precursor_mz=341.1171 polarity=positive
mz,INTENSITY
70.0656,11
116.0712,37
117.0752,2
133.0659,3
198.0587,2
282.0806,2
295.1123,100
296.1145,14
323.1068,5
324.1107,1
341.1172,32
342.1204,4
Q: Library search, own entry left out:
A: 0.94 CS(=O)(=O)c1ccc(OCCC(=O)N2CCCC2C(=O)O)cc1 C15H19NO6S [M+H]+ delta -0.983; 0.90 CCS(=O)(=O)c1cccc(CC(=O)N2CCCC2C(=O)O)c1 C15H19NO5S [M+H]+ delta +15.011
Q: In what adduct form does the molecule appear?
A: [M+H]+
Q: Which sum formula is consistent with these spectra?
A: C15H20N2O5S
Q: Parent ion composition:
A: C15H21N2O5S+
Q: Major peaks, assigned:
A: 323.1068 C15H19N2O4S+; 295.1123 C14H19N2O3S+; 116.0712 C5H10NO2+; 70.0656 C4H8N+
Q: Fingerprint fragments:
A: 70.0656 = pyrrolinium (proline/pyrrolidine immonium)
Q: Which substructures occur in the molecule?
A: carboxylic acid; amide; sulfonamide; benzene ring; pyrrolidine
Q: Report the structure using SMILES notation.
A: C1(C(=O)O)CCCN1C(=O)CCc1ccc(S(=O)(=O)NC)cc1
Q: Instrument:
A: Bruker timsTOF Pro 2
Q: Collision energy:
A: 20 eV
Q: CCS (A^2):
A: 166.1
